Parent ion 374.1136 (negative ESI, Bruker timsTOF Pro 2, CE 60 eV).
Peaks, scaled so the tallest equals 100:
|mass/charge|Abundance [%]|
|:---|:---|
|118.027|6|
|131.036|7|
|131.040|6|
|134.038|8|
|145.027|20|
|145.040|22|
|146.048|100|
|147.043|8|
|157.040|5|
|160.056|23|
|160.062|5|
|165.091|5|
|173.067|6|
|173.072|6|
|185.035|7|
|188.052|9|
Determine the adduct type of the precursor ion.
[M-H]-
Neutral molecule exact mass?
375.1195
Which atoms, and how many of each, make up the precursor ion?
C19H15F3N3O2-
Which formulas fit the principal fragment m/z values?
188.052 C11H7FNO-; 147.043 C7H6F3-; 146.048 C8H6N2O-; 145.040 C8H5N2O-; 145.027 C7H4F3-
Which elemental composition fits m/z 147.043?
C7H6F3-
m/z 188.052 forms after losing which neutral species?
C8H8F2N2O
Best-fit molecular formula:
C19H16F3N3O2
Calculate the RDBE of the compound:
12
Which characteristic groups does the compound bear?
lactam; aniline nitrogen; benzene ring; trifluoromethyl
Write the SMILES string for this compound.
O=C1Cc2cc(NC3CCN(c4ccccc4C(F)(F)F)C3=O)ccc2N1
